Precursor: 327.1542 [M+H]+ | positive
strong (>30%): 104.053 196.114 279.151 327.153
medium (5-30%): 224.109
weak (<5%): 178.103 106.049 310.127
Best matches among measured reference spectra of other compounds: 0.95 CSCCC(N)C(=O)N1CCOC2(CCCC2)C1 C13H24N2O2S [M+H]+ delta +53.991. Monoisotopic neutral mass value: 326.1464. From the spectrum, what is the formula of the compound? C16H23FN2O2S. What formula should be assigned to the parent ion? C16H24FN2O2S+. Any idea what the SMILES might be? S(C)CCC(N)C(=O)N1CC(C)OC(c2ccc(F)cc2)C1. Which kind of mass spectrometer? Bruker timsTOF Pro 2. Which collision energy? 20 eV. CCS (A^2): 177.2.
